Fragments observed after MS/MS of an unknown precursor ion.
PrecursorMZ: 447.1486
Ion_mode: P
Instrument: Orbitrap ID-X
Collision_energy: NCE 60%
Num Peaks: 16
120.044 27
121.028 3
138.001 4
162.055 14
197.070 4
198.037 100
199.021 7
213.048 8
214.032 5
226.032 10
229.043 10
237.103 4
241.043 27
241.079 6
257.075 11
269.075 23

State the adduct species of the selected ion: [M+H]+. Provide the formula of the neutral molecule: C24H22N4O3S. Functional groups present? amide; lactam; benzene ring; pyridine. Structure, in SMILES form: CCN1C(=O)c2cccnc2Sc2cc(CNC(=O)c3ccc(NC(C)=O)cc3)ccc21. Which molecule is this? 4-ACETAMIDO-N-[(6-ETHYL-5-OXO-5,6-DIHYDROPYRIDO[2,3-B][1,5]BENZOTHIAZEPIN-9-YL)METHYL]BENZAMIDE.
